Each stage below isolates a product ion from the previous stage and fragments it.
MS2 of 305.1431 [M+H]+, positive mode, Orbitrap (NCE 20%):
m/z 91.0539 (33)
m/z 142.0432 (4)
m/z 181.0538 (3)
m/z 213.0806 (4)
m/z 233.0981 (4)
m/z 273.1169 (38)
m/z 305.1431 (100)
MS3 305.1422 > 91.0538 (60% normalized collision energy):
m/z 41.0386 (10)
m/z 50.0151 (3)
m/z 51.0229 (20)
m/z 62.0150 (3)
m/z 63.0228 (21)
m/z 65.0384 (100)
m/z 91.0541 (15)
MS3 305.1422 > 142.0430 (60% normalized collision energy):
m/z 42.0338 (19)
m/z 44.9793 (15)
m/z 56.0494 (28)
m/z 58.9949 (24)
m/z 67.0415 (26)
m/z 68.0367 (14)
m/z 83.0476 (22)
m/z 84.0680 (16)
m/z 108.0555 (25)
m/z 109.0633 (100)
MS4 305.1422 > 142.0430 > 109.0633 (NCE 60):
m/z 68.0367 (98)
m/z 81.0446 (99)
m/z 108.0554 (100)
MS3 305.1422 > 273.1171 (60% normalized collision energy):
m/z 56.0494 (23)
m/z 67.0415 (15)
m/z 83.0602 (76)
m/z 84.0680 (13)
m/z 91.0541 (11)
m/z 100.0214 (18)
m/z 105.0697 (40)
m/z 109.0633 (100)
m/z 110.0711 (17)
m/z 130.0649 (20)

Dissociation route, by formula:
C15H21N4OS+ -(C8H14N4OS)-> C7H7+
C15H21N4OS+ -(C10H13NO)-> C5H8N3S+ -(HS)-> C5H7N3+
C15H21N4OS+ -(CH4O)-> C14H17N4S+
Which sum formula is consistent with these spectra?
C15H20N4OS
Resolved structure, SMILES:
COCc1nsc(N2CCN(Cc3ccccc3)CC2)n1
